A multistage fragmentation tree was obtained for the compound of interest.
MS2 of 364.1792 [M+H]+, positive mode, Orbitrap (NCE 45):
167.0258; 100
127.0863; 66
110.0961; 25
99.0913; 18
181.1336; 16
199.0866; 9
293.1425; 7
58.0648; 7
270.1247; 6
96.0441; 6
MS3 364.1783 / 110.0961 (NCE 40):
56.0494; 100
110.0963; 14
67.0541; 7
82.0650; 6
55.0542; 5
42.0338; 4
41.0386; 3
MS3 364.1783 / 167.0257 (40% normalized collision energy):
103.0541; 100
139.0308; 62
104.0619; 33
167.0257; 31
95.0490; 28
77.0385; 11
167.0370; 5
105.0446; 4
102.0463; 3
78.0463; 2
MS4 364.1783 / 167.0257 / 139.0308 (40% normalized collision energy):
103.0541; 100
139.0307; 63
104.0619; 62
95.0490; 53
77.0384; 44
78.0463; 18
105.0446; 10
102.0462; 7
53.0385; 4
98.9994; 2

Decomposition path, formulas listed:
C19H27ClN3O2+, minus C12H15ClN2O2 gives C7H12N+
C19H27ClN3O2+, minus C10H19N3O gives C9H8ClO+, minus CO gives C8H8Cl+
Q: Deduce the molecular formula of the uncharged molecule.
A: C19H26ClN3O2
Q: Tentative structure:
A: Cc1cc(Cl)c(C(=O)NC2CCN(C3CCN(C)C3=O)CC2)cc1C
